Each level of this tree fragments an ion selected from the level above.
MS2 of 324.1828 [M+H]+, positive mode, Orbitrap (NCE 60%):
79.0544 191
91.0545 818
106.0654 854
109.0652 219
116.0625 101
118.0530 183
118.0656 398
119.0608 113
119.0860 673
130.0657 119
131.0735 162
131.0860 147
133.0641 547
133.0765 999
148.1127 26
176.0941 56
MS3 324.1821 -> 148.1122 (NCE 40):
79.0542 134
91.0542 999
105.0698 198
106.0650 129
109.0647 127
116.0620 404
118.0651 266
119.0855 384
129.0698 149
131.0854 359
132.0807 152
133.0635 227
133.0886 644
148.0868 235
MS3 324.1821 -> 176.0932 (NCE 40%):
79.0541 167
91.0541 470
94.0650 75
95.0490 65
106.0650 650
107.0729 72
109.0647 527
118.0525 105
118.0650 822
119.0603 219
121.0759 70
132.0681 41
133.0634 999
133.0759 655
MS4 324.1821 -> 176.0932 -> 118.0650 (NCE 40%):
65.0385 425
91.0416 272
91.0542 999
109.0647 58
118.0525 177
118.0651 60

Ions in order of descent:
C18H22N5O+ -(C8H8N4O)-> C10H14N+
C18H22N5O+ -(C10H12O)-> C8H10N5+ -(H2N4)-> C8H8N+
Formula	C18H21N5O
Smiles	Cc1ccc(-n2nnnc2NCC(O)c2cc(C)cc(C)c2)cc1
